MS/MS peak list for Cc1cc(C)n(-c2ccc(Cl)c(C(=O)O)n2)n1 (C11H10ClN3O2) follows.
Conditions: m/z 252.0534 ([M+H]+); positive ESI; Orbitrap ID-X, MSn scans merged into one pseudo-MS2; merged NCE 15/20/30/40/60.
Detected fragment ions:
252.053 999
171.079 809
224.058 800
170.071 258
72.984 231
97.076 221
206.048 177
127.990 95
143.060 71
208.064 49
156.055 49
129.045 39
181.029 29
65.038 29
131.060 28
183.032 28
